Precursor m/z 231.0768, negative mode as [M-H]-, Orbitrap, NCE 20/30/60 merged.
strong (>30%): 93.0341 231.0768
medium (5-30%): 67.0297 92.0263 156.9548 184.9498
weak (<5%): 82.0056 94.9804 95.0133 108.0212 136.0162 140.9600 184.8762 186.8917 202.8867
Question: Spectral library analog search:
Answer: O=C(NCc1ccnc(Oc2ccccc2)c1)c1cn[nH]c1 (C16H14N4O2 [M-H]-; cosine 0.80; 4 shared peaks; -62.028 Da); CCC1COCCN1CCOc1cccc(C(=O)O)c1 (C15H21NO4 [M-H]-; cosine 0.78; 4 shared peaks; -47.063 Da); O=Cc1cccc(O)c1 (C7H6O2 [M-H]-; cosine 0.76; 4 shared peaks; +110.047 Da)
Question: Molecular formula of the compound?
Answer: C12H12N2O3
Question: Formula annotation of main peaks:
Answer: 93.0341 C6H5O-, 92.0263 C6H4O-, 67.0297 C3H3N2-
Question: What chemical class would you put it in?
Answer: Benzoic acids and derivatives
Question: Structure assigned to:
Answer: Dazoxiben
Question: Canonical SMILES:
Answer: O=C(O)c1ccc(OCCn2ccnc2)cc1
